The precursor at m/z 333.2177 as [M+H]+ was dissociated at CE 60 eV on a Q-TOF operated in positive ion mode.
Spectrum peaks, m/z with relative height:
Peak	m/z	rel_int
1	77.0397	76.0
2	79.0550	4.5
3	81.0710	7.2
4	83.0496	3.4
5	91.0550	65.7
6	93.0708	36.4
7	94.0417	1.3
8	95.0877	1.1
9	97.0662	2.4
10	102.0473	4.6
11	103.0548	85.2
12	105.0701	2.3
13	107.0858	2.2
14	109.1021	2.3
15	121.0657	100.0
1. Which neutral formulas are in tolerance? C19H28N2O3 (+1.3 ppm), C16H29FN2O4 (-2.1 ppm), C18H33ClO3 (-4.2 ppm), C16H32N2O3S (-8.9 ppm), C15H24N8O (+9.4 ppm); 18 CHNOPSFCl formulas within 10 ppm
2. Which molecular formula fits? C19H28N2O3
3. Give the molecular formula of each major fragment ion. 121.0657 C8H9O+; 103.0548 C8H7+; 102.0473 C8H6+; 93.0708 C7H9+; 91.0550 C7H7+; 81.0710 C6H9+; 79.0550 C6H7+; 77.0397 C6H5+
4. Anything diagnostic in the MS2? 91.0550 = benzyl/tropylium; 77.0397 = phenyl
5. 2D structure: CC(NC(=O)N1CC2(CCOCC2)C1C(C)C)c1cccc(O)c1
